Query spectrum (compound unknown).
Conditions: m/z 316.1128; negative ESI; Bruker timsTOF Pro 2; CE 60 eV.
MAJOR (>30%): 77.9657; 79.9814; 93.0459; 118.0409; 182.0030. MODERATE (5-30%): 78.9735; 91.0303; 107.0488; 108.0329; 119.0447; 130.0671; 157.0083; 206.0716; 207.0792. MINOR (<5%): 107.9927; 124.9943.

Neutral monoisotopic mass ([M-H]-): 316.1128 + 1.0073 = 317.1201 Da
Candidates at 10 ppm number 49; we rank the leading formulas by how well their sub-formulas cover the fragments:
C16H19N3O2S +0.9 ppm, 98%
C13H20FN3O3S -2.7 ppm, 91%
C9H16FN9OS +5.7 ppm, 78%
With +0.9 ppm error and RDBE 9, C16H19N3O2S fits the fragments better than the alternatives.
Which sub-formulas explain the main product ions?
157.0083 C5H5N2O2S-, loss of C11H13N
93.0459 C5H5N2-, loss of C11H13NO2S
91.0303 C5H3N2-, loss of C11H15NO2S
79.9814 H2NO2S-, loss of C16H16N2
77.9657 NO2S-, loss of C16H18N2
Top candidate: 2-{[(1-phenylcyclobutyl)methyl]amino}pyridine-3-sulfonamide, C16H19N3O2S, SMILES c1cccc(C2(CNc3ncccc3S(N)(=O)=O)CCC2)c1
